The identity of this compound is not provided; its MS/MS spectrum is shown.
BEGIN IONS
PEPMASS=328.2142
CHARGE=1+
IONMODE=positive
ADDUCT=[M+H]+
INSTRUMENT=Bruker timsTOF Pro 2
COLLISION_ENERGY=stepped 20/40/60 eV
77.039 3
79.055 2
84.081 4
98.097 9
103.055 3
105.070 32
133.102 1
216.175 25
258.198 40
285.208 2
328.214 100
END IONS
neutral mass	327.2059
precursor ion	C18H26N5O+
formula	C18H25N5O
rdbe	9
groups	amide, tertiary amine, benzene ring, piperidine
smiles	Cc1ccccc1CCCN1CCCC(n2cnc(C(N)=O)n2)C1
